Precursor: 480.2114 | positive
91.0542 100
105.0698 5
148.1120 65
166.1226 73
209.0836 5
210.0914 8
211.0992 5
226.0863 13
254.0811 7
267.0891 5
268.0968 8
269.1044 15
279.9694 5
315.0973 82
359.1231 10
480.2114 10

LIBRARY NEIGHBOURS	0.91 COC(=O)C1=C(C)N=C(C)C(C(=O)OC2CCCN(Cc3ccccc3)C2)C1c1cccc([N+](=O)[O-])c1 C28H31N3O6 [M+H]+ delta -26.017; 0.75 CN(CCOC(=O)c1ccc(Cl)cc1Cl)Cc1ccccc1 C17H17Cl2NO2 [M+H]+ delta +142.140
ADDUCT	[M+H]+
FORMULA	C26H29N3O6
PRECURSOR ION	C26H30N3O6+
FRAGMENTS	315.0973 C16H15N2O5+; 166.1226 C10H16NO+; 91.0542 C7H7+
GROUPS	ester; methoxy; tertiary amine; nitro; benzene ring
NAME	Nicardipine
SMILES	COC(=O)C1=C(C)NC(C)=C(C(=O)OCCN(C)Cc2ccccc2)C1c1cccc([N+](=O)[O-])c1
INSTRUMENT	Orbitrap ID-X
COLLISION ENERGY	stepped or merged NCE 20/30/60
